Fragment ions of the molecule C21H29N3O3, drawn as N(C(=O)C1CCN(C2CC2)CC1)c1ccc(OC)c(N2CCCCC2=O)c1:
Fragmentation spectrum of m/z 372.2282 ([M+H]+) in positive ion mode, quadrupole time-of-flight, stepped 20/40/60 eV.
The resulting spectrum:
96.082:2[C6H10N+] 124.113:11[C8H14N+] 134.097:4[C9H12N+] 152.108:52[C9H14NO+] 221.130:3[C12H17N2O2+] 372.230:100[C21H30N3O3+]
Ion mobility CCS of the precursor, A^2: 186.2
